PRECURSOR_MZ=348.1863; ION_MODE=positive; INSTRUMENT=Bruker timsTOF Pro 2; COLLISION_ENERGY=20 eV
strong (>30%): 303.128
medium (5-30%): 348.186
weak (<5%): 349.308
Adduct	[M+H]+
Formula	C17H25N5OS
Precursor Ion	C17H26N5OS+
Groups	alcohol, tertiary amine, pyrrolidine, thiophene, pyrimidine
Name	[1-(6-{[2-(dimethylamino)-2-(thiophen-2-yl)ethyl]amino}pyrimidin-4-yl)pyrrolidin-2-yl]methanol
Smiles	CN(C)C(CNc1cc(N2CCCC2CO)ncn1)c1cccs1
